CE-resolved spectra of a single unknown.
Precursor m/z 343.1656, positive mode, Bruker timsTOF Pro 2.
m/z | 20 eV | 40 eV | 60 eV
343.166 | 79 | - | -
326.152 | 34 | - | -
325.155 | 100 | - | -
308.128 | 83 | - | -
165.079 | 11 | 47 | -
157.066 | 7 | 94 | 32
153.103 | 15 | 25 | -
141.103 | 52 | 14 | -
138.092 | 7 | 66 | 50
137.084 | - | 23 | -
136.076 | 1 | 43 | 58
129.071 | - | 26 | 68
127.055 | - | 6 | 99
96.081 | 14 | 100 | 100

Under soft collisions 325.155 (C19H21N2O3+) leads; under hard collisions 96.081 (C6H10N+) leads.
adduct: [M+H]+
fragments: 325.155 C19H21N2O3+, 308.128 C19H18NO3+, 165.079 C9H11NO2+, 157.066 C11H9O+, 153.103 C8H13N2O+, 141.103 C7H13N2O+, 138.092 C8H12NO+, 137.084 C8H11NO+
formula: C19H22N2O4
smiles: NC(=O)CC1(O)CCCN(C(=O)COc2cccc3ccccc23)C1
